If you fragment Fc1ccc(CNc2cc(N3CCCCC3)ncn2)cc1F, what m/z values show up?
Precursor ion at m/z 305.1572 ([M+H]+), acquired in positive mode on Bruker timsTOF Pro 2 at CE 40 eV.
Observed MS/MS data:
peaks = {127.036: 999, 149.083: 87, 162.104: 27, 177.115: 75, 305.158: 102}
CCS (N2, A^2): 173.4
